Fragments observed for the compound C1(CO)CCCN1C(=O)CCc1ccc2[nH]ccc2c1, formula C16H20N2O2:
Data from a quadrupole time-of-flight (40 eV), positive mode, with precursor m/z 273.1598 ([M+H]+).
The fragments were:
77.0389 / 2
84.0814 / 8
102.0917 / 22
130.0658 / 100
144.0813 / 3
CCS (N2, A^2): 157.1
